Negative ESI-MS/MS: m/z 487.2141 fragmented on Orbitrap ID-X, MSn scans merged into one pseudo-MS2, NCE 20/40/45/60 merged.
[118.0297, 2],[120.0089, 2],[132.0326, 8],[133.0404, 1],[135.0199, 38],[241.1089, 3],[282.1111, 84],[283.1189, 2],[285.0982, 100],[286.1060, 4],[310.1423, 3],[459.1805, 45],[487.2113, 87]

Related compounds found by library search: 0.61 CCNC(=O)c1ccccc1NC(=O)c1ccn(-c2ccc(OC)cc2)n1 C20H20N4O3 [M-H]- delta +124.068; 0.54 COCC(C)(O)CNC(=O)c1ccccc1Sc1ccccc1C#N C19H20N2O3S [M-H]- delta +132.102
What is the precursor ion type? [M-H]-
Suggest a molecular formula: C23H32N6O4S
Major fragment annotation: 459.1805 C21H27N6O4S-
Neutral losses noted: C2H4 (ethylene) to 459.1805
Determine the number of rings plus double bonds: 11
What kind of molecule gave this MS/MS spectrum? Benzenoids > Benzene and substituted derivatives > Benzenesulfonamides
Which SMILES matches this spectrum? CCCc1nc(C)c2c(=O)nc(-c3cc(S(=O)(=O)N4CCN(CC)CC4)ccc3OCC)[nH]n12
Compound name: 2-[2-ethoxy-5-(4-ethylpiperazin-1-yl)sulfonylphenyl]-5-methyl-7-propyl-1H-imidazo[5,1-f][1,2,4]triazin-4-one
